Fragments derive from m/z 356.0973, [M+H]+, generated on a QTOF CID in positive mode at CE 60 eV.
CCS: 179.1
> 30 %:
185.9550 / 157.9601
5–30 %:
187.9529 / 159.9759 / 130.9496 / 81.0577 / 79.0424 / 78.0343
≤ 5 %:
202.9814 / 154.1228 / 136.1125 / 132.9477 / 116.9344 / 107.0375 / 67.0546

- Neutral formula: C15H22BrN3O2
- Compound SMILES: Cn1cc(Br)cc1C(=O)NC1CCCC1N1CCC(O)C1
- Any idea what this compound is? 4-bromo-N-[(1R,2S)-2-(3-hydroxypyrrolidin-1-yl)cyclopentyl]-1-methyl-1H-pyrrole-2-carboxamide
